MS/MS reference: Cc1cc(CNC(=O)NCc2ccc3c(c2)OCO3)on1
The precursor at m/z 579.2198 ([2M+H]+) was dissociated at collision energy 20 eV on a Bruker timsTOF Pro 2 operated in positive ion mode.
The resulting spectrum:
(135.0448, 0.03)[C8H7O2+] (139.0499, 0.05)[C6H7N2O2+] (168.0754, 0.12)[C7H10N3O2+] (290.1147, 1.00)[C14H16N3O4+]
Ion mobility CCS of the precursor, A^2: 224.9
